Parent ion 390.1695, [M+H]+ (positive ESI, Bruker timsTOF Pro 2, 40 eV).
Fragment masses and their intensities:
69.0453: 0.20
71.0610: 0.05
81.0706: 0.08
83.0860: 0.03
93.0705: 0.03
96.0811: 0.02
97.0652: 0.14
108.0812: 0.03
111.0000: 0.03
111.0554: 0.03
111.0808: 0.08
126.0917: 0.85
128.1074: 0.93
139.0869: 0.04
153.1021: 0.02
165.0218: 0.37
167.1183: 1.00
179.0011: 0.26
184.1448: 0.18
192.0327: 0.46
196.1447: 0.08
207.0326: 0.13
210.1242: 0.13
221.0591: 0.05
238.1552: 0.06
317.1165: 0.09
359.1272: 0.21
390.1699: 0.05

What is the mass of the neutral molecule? 389.1619
Write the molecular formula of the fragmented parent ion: C19H25ClN5O2+
What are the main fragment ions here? 167.1183 C9H15N2O+, 128.1074 C7H14NO+, 126.0917 C7H12NO+
What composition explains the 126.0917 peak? C7H12NO+
Assign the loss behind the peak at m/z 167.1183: C10H10ClN3O
What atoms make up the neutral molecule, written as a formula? C19H24ClN5O2
From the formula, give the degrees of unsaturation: 10
Which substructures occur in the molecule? guanidine, benzene ring, pyrrolidine, aryl chloride
Proposed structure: c1(-c2noc(CCNC(=NC)N3CCC4(CCOC4)C3)n2)cccc(Cl)c1
What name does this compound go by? N-{2-[3-(3-chlorophenyl)-1,2,4-oxadiazol-5-yl]ethyl}-N'-methyl-2-oxa-7-azaspiro[4.4]nonane-7-carboximidamide
